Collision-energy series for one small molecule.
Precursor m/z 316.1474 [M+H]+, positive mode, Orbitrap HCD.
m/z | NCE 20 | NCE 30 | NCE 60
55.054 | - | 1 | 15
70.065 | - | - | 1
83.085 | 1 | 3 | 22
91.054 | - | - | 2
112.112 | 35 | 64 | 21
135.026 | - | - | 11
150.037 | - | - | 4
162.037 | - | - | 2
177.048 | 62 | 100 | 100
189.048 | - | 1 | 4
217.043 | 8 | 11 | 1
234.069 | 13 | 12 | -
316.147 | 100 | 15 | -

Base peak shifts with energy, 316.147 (C17H22N3OS+) first, then 177.048 (C9H9N2S+) at the top of the ramp.
Question: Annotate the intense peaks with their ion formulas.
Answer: 234.069 C11H12N3OS+; 217.043 C11H9N2OS+; 177.048 C9H9N2S+; 112.112 C7H14N+; 83.085 C6H11+; 55.054 C4H7+
Question: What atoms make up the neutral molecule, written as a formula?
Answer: C17H21N3OS
Question: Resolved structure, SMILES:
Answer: O=C(CNC1CCCCC1)Nc1nc(-c2ccccc2)cs1
